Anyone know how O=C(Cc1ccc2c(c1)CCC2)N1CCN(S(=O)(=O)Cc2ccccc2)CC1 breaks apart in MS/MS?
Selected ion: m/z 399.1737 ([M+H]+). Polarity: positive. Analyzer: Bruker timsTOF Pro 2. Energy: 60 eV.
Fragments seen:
strong (>30%): 91.055 [C7H7+] 131.086 [C10H11+]
medium (5-30%): 115.055 [C9H7+] 116.062 [C9H8+] 129.070 [C10H9+]
weak (<5%): 85.076 [C4H9N2+] 87.092 [C4H11N2+] 128.063 [C10H8+]
